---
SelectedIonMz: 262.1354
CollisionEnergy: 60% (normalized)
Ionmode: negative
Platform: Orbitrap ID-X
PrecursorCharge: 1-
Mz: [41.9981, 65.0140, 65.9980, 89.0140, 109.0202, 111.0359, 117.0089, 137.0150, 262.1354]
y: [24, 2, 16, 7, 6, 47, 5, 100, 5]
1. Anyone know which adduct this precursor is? [M-H]-
2. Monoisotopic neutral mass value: 263.1434
3. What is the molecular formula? C14H18FN3O
4. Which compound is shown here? N-(6-fluoropyridin-3-yl)-3-azabicyclo[3.3.1]nonane-3-carboxamide
5. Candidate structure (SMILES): O=C(Nc1ccc(F)nc1)N1CC2CCCC(C2)C1
